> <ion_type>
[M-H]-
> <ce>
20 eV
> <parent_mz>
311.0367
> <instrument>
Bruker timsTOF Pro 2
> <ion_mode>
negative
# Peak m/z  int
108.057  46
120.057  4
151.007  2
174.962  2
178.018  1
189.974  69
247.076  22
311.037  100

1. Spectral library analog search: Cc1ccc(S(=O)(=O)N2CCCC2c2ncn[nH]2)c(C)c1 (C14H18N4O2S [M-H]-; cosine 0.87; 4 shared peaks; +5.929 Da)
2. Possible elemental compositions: C12H12F4O3S (-1.1 ppm), C10H6F6N4O (-1.9 ppm), C12H13ClN4O2S (-2.6 ppm), C9H13F5O4S (-4.8 ppm), C8H14FN4O4PS (-5.7 ppm); 89 CHNOPSFCl formulas within 10 ppm
3. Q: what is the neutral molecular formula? C12H13ClN4O2S
4. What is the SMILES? O=S(=O)(c1cccc(Cl)c1)N1CCCC1c1nc[nH]n1
